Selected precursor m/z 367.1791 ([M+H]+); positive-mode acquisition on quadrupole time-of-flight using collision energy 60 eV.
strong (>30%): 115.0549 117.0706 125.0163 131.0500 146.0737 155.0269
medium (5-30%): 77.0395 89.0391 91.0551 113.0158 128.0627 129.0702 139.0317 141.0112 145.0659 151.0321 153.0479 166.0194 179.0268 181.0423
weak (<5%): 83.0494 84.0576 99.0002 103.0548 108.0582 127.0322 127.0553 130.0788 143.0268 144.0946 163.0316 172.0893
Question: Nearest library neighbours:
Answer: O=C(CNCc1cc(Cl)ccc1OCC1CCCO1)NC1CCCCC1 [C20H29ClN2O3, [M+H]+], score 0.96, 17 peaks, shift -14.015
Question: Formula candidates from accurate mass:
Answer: C17H26N4O3S (-2.0 ppm), C19H27ClN2O3 (+2.2 ppm), C17H23FN4O4 (+4.1 ppm), C16H31ClN2O3S (-7.0 ppm); 65 CHNOPSFCl formulas within 10 ppm
Question: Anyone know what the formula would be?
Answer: C19H27ClN2O3
Question: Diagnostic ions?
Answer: 125.0163 = chlorobenzyl; 91.0551 = benzyl/tropylium; 77.0395 = phenyl
Question: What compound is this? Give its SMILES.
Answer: CCN1CCCN(Cc2cc(Cl)ccc2OCC2CCCO2)CC1=O
